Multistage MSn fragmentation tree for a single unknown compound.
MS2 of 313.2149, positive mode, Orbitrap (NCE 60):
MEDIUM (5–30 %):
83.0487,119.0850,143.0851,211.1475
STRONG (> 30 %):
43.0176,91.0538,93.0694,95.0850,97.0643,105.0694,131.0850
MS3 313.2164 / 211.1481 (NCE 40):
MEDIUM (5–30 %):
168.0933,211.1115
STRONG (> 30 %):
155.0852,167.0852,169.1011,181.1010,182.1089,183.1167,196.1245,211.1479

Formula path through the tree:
C21H29O2+, minus C5H10O2 gives C16H19+
adduct	[M+H]+
formula	C21H28O2
class	Lipids and lipid-like molecules > Steroids and steroid derivatives > Pregnane steroids
name	Pregna-4,6-diene-3,20-dione
smiles	CC(=O)C1CCC2C3C=CC4=CC(=O)CCC4(C)C3CCC12C
